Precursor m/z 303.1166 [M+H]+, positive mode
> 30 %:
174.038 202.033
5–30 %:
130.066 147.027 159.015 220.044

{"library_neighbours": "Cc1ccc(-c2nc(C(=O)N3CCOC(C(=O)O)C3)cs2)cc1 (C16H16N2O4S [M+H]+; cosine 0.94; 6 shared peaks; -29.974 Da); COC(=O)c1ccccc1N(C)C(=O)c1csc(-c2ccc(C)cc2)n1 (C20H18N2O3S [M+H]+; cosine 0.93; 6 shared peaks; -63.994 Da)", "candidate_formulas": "C16H18N2O2S (+1.4 ppm), C21H15FO (-4.5 ppm), C9H21ClFN4O2P (+6.1 ppm), C8H17ClF2N6O2 (+7.8 ppm), C13H22N2O2S2 (-9.8 ppm); 49 CHNOPSFCl formulas within 10 ppm", "formula": "C16H18N2O2S", "smiles": "Cc1ccc(-c2nc(C(=O)N3CCOC(C)C3)cs2)cc1", "name": "2-methyl-4-[2-(4-methylphenyl)-1,3-thiazole-4-carbonyl]morpholine", "instrument": "Bruker timsTOF Pro 2", "collision_energy": "40 eV", "ccs": "172.4"}
